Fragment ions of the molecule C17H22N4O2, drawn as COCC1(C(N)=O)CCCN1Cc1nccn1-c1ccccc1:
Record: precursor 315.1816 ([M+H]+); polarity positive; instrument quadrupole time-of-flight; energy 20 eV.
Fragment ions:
{"peak_mz": [114.092,157.077,171.114,270.161,315.182], "rel_int": [9,100,13,46,59], "ann": ["C6H12NO+","C10H9N2+","C8H15N2O2+","C16H20N3O+","C17H23N4O2+"]}
Ion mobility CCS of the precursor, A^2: 172.2
